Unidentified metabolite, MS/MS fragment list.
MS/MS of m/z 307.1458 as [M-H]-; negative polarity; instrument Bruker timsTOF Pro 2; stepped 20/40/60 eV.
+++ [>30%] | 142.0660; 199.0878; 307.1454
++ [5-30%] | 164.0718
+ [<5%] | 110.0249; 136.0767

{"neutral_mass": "308.1525", "precursor_ion": "C19H19N2O2-", "fragments": "199.0878 C12H11N2O-, 164.0718 C9H10NO2-, 142.0660 C10H8N-", "formula": "C19H20N2O2", "rdbe": "11", "groups": "amide, benzene ring", "smiles": "O=C(CNC(=O)C1CC=CCC1)Nc1cccc2ccccc12"}
